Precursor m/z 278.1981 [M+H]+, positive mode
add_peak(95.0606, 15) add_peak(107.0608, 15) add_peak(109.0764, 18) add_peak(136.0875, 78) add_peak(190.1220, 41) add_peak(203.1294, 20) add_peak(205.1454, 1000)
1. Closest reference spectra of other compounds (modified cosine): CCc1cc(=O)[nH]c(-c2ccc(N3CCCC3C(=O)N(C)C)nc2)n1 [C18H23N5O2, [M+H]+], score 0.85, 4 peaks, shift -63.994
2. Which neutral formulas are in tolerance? C14H23N5O (+2.0 ppm), C11H24FN5O2 (-2.1 ppm), C14H31NS2 (+3.7 ppm), C13H28ClN3O (-4.6 ppm), C13H27NO5 (+6.9 ppm); 6 CHNOPSFCl formulas within 10 ppm
3. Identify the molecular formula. C14H23N5O
4. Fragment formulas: 205.1454 C11H17N4+, 136.0875 C7H10N3+
5. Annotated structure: Cc1cc(N(C)C)nc(N2CCCC2C(=O)N(C)C)n1
6. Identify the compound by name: 1-[4-(dimethylamino)-6-methylpyrimidin-2-yl]-N,N-dimethylpyrrolidine-2-carboxamide
7. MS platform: Bruker timsTOF Pro 2
8. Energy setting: 40 eV
9. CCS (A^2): 164.0
